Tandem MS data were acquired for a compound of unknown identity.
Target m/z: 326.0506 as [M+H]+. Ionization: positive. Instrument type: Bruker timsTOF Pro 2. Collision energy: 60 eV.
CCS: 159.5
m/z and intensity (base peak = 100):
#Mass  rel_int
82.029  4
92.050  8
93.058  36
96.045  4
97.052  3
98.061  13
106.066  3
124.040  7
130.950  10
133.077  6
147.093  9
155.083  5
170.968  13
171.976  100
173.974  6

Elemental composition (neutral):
C13H16BrN3O2
What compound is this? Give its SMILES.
Cc1nc(C)c(C(=O)N(C)Cc2cc(Br)cn2C)o1
What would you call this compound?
N-[(4-bromo-1-methyl-1H-pyrrol-2-yl)methyl]-N,2,4-trimethyl-1,3-oxazole-5-carboxamide
